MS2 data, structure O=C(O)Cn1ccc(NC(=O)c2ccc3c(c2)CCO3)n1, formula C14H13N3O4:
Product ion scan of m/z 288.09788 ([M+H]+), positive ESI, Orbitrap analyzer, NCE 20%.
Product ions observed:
121.06471 22 C8H9O+
122.03481 5 C5H4N3O+
147.04405 28 C9H7O2+
168.04030 31 C6H6N3O3+
242.09242 5 C13H12N3O2+
270.08722 29 C14H12N3O3+
288.09778 100 C14H14N3O4+
